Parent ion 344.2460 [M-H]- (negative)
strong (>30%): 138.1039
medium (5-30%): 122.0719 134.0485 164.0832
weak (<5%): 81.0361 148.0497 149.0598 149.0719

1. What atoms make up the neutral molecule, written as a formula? C19H31N5O
2. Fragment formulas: 164.0832 C8H10N3O-, 138.1039 C7H12N3-, 122.0719 C6H8N3-
3. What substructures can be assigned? amide, pyrazole
4. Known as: N-(1,3-di-tert-butyl-1H-pyrazol-5-yl)-2-(1,3,5-trimethyl-1H-pyrazol-4-yl)acetamide
5. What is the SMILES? Cc1nn(C)c(C)c1CC(=O)Nc1cc(C(C)(C)C)nn1C(C)(C)C
6. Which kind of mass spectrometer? Bruker timsTOF Pro 2
7. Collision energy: 60 eV
8. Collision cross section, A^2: 195.5
